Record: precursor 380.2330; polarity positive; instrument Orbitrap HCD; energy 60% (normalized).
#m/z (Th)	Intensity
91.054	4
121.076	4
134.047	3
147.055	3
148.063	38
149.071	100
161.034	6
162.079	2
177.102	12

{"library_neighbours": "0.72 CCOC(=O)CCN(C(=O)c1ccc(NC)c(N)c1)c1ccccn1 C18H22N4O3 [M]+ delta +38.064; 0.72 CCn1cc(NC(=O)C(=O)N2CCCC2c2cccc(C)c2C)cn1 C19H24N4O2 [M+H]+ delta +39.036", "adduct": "[M+H]+", "neutral_mass": "379.2260", "formula": "C23H29N3O2", "fragments": "177.102 C10H13N2O+; 149.071 C8H9N2O+; 148.063 C8H8N2O+; 147.055 C8H7N2O+; 121.076 C7H9N2+; 91.054 C7H7+", "diagnostic_ions": "91.054 = benzyl/tropylium", "groups": "aniline nitrogen, urea, benzene ring", "smiles": "c1cccc(C2N(C(=O)Nc3ccccc3N(C)CC)CC23CCOCC3)c1"}
